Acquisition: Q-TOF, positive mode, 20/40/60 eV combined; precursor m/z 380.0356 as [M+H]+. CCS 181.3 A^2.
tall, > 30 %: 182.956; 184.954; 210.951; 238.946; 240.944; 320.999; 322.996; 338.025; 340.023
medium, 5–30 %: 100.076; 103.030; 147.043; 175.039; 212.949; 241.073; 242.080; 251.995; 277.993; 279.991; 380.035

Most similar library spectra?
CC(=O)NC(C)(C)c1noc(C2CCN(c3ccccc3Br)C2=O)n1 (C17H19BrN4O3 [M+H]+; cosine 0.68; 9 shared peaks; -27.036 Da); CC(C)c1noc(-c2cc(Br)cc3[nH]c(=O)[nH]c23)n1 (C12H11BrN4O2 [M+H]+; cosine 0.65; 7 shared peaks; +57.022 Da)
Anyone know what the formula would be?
C14H14BrN5O3
Structure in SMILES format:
CC(=O)NC(C)(C)c1noc(-c2cc(Br)cc3[nH]c(=O)[nH]c23)n1
